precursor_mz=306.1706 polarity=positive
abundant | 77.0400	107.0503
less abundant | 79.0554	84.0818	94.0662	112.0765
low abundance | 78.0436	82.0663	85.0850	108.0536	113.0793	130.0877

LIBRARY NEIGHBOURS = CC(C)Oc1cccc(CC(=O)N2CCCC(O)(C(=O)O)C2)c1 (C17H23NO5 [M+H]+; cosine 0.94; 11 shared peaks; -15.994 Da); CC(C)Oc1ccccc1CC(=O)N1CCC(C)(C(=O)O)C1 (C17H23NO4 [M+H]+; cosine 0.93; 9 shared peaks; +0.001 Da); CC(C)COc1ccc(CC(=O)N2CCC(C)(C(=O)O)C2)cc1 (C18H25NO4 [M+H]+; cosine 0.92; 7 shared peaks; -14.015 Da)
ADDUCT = [M+H]+
CANDIDATE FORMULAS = C14H24FNO5 (-1.7 ppm), C17H23NO4 (+2.0 ppm), C8H22F3N7S (+7.8 ppm); 18 CHNOPSFCl formulas within 10 ppm
FORMULA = C17H23NO4
SMILES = CC(C)Oc1cccc(CC(=O)N2CCC(C(=O)O)CC2)c1
INSTRUMENT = Bruker timsTOF Pro 2
COLLISION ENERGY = 60 eV
CCS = 179.7
